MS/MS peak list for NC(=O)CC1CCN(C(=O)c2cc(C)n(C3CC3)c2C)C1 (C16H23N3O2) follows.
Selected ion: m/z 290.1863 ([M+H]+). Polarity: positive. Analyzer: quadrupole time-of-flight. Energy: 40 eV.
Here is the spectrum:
- DOMINANT (30-100%): 162.092
- INTERMEDIATE (5-30%): 120.045	121.053	134.097
- MINOR (0-5%): 77.039	91.055	93.070	94.065
CCS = 168.8
